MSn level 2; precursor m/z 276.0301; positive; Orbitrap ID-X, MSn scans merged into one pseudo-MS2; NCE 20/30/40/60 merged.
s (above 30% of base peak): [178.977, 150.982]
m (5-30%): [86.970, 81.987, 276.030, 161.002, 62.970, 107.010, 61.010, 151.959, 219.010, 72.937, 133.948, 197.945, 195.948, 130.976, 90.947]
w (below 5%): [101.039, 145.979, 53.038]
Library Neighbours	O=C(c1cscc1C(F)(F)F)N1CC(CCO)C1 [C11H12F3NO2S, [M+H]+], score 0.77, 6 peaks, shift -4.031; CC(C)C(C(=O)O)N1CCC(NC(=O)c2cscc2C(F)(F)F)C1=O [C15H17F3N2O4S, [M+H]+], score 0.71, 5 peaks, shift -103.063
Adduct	[M+H-H2O]+
Formula	C11H10F3NO3S
Smiles	O=C(NCC1(C(=O)O)CC1)c1cscc1C(F)(F)F
